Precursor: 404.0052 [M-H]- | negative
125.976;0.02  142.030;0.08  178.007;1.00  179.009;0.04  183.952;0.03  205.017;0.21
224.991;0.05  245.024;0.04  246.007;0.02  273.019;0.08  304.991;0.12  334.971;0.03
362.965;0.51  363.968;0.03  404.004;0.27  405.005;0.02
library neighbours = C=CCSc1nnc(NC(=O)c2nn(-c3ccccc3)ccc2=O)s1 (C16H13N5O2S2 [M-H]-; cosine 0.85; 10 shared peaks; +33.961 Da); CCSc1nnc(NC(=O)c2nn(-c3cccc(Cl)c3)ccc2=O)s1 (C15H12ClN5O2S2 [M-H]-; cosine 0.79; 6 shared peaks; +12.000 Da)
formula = C16H12ClN5O2S2
fragments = 362.965 C13H6ClN5O2S2-; 205.017 C10H6ClN2O-
smiles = C=CCSc1nnc(NC(=O)c2nn(-c3cccc(Cl)c3)ccc2=O)s1
instrument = Bruker timsTOF Pro 2
collision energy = 20/40/60 eV combined
ccs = 203.8
